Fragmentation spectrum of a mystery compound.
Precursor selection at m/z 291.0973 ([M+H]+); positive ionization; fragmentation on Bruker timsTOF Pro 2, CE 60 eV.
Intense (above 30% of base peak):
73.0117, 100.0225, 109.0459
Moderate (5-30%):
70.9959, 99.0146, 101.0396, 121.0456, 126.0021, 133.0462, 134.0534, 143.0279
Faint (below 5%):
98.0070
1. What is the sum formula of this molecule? C15H15FN2OS
2. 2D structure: Cc1ncsc1C(=O)NCC1(c2ccc(F)cc2)CC1
